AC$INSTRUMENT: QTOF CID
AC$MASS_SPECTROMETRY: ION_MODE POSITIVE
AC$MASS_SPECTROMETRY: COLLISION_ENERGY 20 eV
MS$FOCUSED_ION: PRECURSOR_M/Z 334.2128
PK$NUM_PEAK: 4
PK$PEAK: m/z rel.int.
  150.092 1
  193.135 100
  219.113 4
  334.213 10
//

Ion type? [M+H]+. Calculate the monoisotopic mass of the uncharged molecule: 333.2052. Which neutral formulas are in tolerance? C18H27N3O3 (+0.8 ppm), C13H28ClN7O (+3.4 ppm), C16H24FN7 (-6.6 ppm); 16 CHNOPSFCl formulas within 10 ppm. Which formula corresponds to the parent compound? C18H27N3O3. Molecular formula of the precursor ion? C18H28N3O3+. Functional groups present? methoxy, aniline nitrogen, urea, benzene ring, piperazine. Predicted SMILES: c1ccc(N2CCN(C(=O)NC3CCOC3(C)C)CC2)c(OC)c1.
